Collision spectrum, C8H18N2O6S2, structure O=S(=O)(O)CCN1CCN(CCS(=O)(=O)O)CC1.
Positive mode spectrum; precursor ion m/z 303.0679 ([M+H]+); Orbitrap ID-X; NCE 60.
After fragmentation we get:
42.034 15 C2H4N+
44.049 8 C2H6N+
56.049 12 C3H6N+
58.065 6 C3H8N+
70.065 100 C4H8N+
84.080 27 C5H10N+
97.076 19 C5H9N2+
98.084 46 C5H10N2+
99.091 6 C5H11N2+
108.011 9 C2H6NO2S+
112.099 14 C6H12N2+
113.107 18 C6H13N2+
120.011 6 C3H6NO2S+
127.123 21 C7H15N2+
134.027 6 C4H8NO2S+
137.012 6
152.037 63 C4H10NO3S+
164.038 7 C5H10NO3S+
192.056 17 C6H12N2O3S+
195.080 8 C6H15N2O3S+
